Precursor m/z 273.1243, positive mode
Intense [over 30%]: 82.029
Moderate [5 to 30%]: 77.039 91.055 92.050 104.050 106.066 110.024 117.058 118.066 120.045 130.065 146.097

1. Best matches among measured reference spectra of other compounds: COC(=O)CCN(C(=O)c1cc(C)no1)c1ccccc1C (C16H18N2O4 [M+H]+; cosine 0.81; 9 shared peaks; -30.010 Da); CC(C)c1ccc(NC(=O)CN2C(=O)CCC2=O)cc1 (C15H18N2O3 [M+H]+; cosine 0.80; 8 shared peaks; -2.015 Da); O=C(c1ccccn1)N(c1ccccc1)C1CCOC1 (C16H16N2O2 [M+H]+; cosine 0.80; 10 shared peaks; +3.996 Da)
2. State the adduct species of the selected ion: [M+H]+
3. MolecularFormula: C15H16N2O3
4. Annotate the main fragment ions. 130.065 C9H8N+, 118.066 C8H8N+, 110.024 C5H4NO2+, 82.029 C4H4NO+, 77.039 C6H5+
5. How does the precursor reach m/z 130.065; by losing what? C6H9NO3
6. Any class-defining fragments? 77.039 = phenyl
7. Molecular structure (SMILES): Cc1cc(C(=O)N(c2ccccc2)C2CCOC2)on1
8. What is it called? 3-methyl-N-(oxolan-3-yl)-N-phenyl-1,2-oxazole-5-carboxamide
9. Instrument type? Bruker timsTOF Pro 2
10. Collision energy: 40 eV
